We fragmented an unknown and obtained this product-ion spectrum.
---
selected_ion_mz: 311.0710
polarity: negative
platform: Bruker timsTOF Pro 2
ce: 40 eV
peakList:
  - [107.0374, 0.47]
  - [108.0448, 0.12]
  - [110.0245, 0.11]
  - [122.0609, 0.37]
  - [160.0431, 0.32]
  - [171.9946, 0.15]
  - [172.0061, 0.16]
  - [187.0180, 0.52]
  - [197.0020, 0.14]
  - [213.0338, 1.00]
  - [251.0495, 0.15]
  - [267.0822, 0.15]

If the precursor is [M-H]-, then M = 311.0710 + 1.0073 = 312.0783 Da.
The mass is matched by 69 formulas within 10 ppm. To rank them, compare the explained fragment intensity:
C13H16N2O5S +0.9 ppm, 100%
C11H18F2N2O2S2 +1.6 ppm, 100%
C12H14FN4O3P -1.5 ppm, 96%
C13H14ClFN4O2 -2.1 ppm, 96%
C10H14F2N2O7 +4.4 ppm, 96%
Tie-break: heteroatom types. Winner C13H16N2O5S (+0.9 ppm, RDBE 7); runner-up C11H18F2N2O2S2 needs more element kinds.
Explained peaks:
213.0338 C8H9N2O3S-, loss of C5H6O2
187.0180 C6H7N2O3S-, loss of C7H8O2
172.0061 C6H6NO3S-, loss of C7H9NO2
171.9946 C5H4N2O3S-, loss of C8H11O2
160.0431 C6H10NO2S-, loss of C7H5NO3
122.0609 C7H8NO-, loss of C6H7NO4S
107.0374 C6H5NO-, loss of C7H10NO4S
Interpreted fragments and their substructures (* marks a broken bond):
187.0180 *N(*)S(=O)(=O)c1cncc(OC)c1
172.0061 *S(=O)(=O)c1cncc(OC)c1
160.0431 *C1CC2CCC1N2S(*)(=O)=O
122.0609 *C(=O)C1CC2CCC1N2*
Formula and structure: C13H16N2O5S; COc1cncc(S(=O)(=O)N2C3CCC2C(C(=O)O)C3)c1
